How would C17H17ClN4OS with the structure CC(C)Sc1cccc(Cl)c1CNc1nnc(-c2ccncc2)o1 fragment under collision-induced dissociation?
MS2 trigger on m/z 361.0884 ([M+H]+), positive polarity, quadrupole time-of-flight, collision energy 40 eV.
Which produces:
LARGE (>30%): 105.0456, 120.0564 [C6H6N3+], 156.9880 [C7H6ClS+]
MEDIUM (5-30%): 79.0426 [C5H5N+], 92.0503, 93.0451, 159.0038 [C7H8ClS+], 199.0351 [C10H12ClS+]
